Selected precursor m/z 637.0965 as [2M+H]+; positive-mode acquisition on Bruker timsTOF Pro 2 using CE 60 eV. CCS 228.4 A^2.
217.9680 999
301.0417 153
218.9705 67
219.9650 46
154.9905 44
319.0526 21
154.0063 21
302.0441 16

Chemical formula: C12H15ClN2O4S. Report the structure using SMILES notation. CC1(O)CCN(C(=O)c2ccc(S(N)(=O)=O)c(Cl)c2)C1.
